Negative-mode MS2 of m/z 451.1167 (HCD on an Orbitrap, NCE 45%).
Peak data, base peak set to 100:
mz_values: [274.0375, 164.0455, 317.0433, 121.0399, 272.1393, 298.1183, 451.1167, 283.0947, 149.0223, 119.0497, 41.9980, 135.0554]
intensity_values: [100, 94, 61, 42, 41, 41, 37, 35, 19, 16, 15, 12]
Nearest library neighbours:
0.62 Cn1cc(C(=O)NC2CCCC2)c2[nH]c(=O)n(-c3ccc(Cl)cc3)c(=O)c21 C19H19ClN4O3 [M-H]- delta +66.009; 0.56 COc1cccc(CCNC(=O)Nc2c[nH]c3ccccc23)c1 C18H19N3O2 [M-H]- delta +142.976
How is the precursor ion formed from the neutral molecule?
[M-H]-
State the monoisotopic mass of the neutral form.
452.1251
Formulas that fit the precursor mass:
C12H27F2N6O4PS2 (-0.2 ppm), C22H25ClO8 (+0.4 ppm), C23H21ClN4O4 (-2.6 ppm); 162 CHNOPSFCl formulas within 5 ppm
Identify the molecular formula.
C23H21ClN4O4
Annotated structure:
COc1ccccc1CCNC(=O)c1cn(C)c2c(=O)n(-c3ccc(Cl)cc3)c(=O)[nH]c12
